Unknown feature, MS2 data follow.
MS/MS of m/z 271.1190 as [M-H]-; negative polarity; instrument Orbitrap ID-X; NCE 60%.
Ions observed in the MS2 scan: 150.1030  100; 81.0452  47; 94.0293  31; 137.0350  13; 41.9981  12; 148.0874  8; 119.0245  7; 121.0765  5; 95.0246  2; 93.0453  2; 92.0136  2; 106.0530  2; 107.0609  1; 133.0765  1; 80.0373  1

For [M-H]- the neutral molecule weighs 271.1190 + 1.0073 = 272.1263.
Within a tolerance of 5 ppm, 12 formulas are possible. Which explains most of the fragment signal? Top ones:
C9H17ClN8 -0.7 ppm, 71%
C7H21FN6S2 +3.5 ppm, 47%
C14H16N4O2 -3.9 ppm, 100%
C7H21N4O5P +4.9 ppm, 52%
C6H18ClFN8O -4.9 ppm, 55%
m/z 41.9981: CNO- (C14H16N4O2); unassigned (C9H17ClN8).
Formula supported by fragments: C14H16N4O2, -3.9 ppm, RDBE 9.
Subformula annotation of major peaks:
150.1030 C8H12N3-, loss of C6H3NO2
148.0874 C8H10N3-, loss of C6H5NO2
137.0350 C6H5N2O2-, loss of C8H10N2
121.0765 C7H9N2-, loss of C7H6N2O2
119.0245 C6H3N2O-, loss of C8H12N2O
94.0293 C5H4NO-, loss of C9H11N3O
81.0452 C4H5N2-, loss of C10H10N2O2
41.9981 CNO-, loss of C13H15N3O; cyanate
Spectrum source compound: c1cc[nH]c(=O)c1C(=O)N1CCCC(c2ccn[nH]2)C1, C14H16N4O2.
